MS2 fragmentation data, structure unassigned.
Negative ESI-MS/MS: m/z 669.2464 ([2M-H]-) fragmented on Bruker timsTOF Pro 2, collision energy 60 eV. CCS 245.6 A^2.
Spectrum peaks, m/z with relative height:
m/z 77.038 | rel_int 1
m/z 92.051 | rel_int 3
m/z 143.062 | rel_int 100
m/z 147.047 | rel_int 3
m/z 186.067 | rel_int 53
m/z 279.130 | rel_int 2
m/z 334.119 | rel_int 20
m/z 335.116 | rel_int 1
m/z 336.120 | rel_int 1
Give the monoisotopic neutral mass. 335.1270
Parent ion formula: C38H33N6O6-
Fragment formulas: 334.119 C19H16N3O3-, 186.067 C10H8N3O-, 143.062 C9H7N2-
Write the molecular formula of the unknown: C19H17N3O3
Functional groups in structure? carboxylic acid, amide, benzene ring, pyrazole
Which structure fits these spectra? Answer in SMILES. O=C(O)CC(NC(=O)c1ccn(-c2ccccc2)n1)c1ccccc1
